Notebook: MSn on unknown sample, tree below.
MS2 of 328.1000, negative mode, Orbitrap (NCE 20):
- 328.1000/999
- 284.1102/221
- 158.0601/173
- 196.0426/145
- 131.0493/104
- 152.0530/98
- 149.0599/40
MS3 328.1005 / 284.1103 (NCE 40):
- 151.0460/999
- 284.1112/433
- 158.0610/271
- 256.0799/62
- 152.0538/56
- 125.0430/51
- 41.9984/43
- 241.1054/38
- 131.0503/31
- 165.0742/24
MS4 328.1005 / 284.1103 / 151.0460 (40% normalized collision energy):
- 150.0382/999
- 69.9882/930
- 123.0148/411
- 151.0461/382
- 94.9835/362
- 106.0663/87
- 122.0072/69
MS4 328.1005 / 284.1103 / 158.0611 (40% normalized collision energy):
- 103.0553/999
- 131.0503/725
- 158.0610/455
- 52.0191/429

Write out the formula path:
C18H18NO3S-, minus CO2 gives C17H18NOS-, minus C9H9O gives C8H9NS-
Precursor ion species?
[M-H]-
Molecular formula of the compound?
C18H19NO3S
Translate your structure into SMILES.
O=C(CCc1ccccc1)Nc1sc2c(c1C(=O)O)CCCC2
